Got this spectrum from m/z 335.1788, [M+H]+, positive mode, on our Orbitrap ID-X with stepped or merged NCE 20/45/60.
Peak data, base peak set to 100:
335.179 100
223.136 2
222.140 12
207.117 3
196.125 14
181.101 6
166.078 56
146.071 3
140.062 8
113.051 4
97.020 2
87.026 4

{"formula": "C16H20F2N6", "smiles": "CC(C)(C)c1ncnc(N2CCN(c3ncncc3F)CC2)c1F"}
